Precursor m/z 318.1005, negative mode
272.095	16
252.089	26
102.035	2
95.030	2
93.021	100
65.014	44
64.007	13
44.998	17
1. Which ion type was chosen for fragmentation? [M+HCOO]-
2. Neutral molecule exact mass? 273.1026
3. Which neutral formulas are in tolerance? C13H12FN5O (-1.1 ppm), C7H20ClN5O2S (-1.2 ppm), C10H21F2NOS2 (-3.5 ppm), C12H19NO4S (-4.3 ppm), C10H18F3NO2S (+4.6 ppm); 12 CHNOPSFCl formulas within 5 ppm
4. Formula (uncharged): C13H12FN5O
5. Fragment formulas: 252.089 C13H10N5O-; 93.021 C3HN4-; 65.014 C3HN2-
6. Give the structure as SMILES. CN(Cc1ccccc1F)C(=O)Cn1cnc(C#N)n1
7. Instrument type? Orbitrap ID-X, MSn scans merged into one pseudo-MS2
8. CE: stepped or merged NCE 15/20/40/60
